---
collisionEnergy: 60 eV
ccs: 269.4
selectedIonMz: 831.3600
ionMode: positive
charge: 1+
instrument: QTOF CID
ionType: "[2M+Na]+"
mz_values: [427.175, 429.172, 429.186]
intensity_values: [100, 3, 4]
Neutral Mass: 404.1848
Formula: C23H24N4O3
